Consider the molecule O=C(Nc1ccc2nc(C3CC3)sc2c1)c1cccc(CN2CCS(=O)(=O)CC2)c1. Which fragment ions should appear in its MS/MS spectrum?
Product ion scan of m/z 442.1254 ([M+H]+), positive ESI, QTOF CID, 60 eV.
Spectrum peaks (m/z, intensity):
308.099;100,
240.048;78,
119.050;47,
90.047;46,
118.042;41,
307.090;37,
196.077;36,
306.083;35,
91.055;33,
207.068;26,
222.038;22,
192.049;21
Ion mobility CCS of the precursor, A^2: 207.8
